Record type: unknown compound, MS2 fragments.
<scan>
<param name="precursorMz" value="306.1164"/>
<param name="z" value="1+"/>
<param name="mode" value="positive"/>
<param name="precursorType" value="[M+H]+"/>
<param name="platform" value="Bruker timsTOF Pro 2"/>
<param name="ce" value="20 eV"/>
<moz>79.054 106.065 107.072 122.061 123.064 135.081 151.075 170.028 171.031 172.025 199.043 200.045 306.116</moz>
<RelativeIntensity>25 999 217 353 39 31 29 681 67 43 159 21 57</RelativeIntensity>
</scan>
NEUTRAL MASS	305.1086
PRECURSOR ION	C16H20NO3S+
FORMULA	C16H19NO3S
RDBE	8
SMILES	COc1cc(C)c(C)cc1S(=O)(=O)Nc1ccc(C)cc1
